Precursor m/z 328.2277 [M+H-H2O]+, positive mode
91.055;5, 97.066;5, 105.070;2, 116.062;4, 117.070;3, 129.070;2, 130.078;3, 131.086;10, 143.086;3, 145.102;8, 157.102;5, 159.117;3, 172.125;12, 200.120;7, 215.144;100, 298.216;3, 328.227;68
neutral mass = 345.2304
formula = C21H31NO3
rdbe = 7
name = N-[(4-hydroxyoxan-4-yl)methyl]-5,5,8,8-tetramethyl-5,6,7,8-tetrahydronaphthalene-2-carboxamide
smiles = CC1(C)CCC(C)(C)c2cc(C(=O)NCC3(O)CCOCC3)ccc21
instrument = Bruker timsTOF Pro 2
collision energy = 20/40/60 eV combined
ccs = 188.9
